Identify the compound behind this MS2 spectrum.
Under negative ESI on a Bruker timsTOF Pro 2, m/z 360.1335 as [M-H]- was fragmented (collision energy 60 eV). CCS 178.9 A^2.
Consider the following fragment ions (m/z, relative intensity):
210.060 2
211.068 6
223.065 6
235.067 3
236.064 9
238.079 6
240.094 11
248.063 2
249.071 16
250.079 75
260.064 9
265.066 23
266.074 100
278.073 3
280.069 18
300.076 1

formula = C19H18F3N3O
smiles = Cc1cccc(-c2nc3cc(F)ccc3n2C(C)C)c1NC(=O)C(F)F
